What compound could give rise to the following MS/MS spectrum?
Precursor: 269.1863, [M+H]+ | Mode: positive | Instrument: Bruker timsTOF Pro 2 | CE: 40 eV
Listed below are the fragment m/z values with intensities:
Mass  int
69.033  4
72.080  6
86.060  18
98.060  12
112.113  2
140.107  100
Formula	C14H24N2O3
Smiles	CC(C)C(C(=O)NCC1CCCO1)N1CCCC1=O
